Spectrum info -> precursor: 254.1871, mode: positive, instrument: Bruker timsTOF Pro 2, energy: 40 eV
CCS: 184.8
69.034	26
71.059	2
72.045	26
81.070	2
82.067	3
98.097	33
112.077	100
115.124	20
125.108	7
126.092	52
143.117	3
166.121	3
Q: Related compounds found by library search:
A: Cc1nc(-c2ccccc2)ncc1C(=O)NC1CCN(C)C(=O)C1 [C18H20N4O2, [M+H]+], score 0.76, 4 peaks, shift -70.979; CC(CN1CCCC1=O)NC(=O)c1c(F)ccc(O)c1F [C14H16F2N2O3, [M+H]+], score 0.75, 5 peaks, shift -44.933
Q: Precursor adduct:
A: [M+H]+
Q: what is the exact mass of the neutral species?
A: 253.1790
Q: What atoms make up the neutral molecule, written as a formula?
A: C13H23N3O2
Q: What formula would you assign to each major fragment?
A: 126.092 C7H12NO+, 125.108 C7H13N2+, 115.124 C6H15N2+, 112.077 C6H10NO+, 98.097 C6H12N+, 82.067 C5H8N+, 72.045 C3H6NO+, 69.034 C4H5O+
Q: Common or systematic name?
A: (4S,6S)-6-(3,3-dimethylpiperazine-1-carbonyl)-4-methylpiperidin-2-one
Q: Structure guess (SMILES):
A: CC1CC(=O)NC(C(=O)N2CCNC(C)(C)C2)C1
